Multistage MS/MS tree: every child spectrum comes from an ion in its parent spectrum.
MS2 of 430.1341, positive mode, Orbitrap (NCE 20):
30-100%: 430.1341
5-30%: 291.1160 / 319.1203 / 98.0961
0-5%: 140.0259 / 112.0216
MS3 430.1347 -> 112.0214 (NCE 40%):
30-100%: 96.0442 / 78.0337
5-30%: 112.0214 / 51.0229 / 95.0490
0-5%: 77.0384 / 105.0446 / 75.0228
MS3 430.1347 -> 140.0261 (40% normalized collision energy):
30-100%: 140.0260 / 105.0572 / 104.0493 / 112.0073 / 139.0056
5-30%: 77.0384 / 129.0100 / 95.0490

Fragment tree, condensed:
C22H25ClN3O2S+ -(C17H19ClN2O2)-> C5H6NS+
C22H25ClN3O2S+ -(C15H18N2O2S)-> C7H7ClN+
ADDUCT	[M+H]+
FORMULA	C22H24ClN3O2S
SMILES	O=C(C1CC(=O)N(c2ccc(Cl)cc2)C1)N1CCC(CSc2ccccn2)CC1
